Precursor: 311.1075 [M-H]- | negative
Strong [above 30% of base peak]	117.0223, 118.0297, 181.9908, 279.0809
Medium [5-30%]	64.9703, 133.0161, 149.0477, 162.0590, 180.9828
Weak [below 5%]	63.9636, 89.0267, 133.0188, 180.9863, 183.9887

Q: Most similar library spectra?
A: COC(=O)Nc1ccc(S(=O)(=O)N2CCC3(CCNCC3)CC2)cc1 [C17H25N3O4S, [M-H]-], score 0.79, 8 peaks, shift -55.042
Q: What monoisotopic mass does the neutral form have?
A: 312.1144
Q: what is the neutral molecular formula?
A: C14H20N2O4S
Q: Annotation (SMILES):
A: COC(=O)Nc1ccc(S(=O)(=O)N2CCC(C)CC2)cc1
Q: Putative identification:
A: methyl N-{4-[(4-methylpiperidin-1-yl)sulfonyl]phenyl}carbamate
Q: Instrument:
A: Bruker timsTOF Pro 2
Q: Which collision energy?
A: 40 eV
Q: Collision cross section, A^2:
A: 175.8
